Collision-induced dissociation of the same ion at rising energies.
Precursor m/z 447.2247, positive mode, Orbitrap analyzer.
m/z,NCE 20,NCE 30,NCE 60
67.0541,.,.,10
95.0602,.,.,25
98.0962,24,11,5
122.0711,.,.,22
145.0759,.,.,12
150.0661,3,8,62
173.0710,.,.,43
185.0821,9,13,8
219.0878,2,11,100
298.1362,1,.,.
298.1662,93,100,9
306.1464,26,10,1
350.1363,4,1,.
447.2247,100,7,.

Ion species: [M+H]+
Write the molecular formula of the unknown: C23H26N8O2
Tentative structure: Cc1cn2nc(OCC3CCN(C(=O)c4ccc(-n5nc(C)cc5C)nn4)CC3)ccc2n1
